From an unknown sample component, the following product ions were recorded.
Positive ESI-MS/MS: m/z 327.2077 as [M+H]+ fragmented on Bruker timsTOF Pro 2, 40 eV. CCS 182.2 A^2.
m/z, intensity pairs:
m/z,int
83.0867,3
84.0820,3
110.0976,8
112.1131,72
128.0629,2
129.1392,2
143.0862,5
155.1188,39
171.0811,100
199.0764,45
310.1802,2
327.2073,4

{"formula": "C20H26N2O2", "smiles": "c1(CC(=O)NCC2(C)CCNCC2)coc2cc3c(cc12)CCC3", "name": "2-{5H,6H,7H-indeno[5,6-b]furan-3-yl}-N-[(4-methylpiperidin-4-yl)methyl]acetamide"}
